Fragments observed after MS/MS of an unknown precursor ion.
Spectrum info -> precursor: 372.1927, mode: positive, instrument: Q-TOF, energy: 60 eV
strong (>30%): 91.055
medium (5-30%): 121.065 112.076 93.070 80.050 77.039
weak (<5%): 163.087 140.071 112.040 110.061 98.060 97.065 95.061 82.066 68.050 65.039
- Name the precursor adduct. [M+H]+
- exact_mass_neutral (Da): 371.1845
- What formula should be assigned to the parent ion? C20H26N3O4+
- What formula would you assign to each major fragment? 121.065 C8H9O+, 112.076 C6H10NO+, 91.055 C7H7+
- What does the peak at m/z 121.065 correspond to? C8H9O+
- Precursor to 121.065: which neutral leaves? C12H17N3O3
- Hallmark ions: 77.039 = phenyl
- Elemental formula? C20H25N3O4
- DBE: 10
- Substructures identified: amide; methoxy; benzene ring; piperidine
- Write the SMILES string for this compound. C1CC(OC)(c2nc(C3CC3)no2)CCN1C(=O)COc1ccccc1C
